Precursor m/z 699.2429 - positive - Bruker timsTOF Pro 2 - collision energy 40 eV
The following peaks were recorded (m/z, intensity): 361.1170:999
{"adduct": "[2M+Na]+", "neutral_mass": "338.1267", "formula": "C19H18N2O4"}
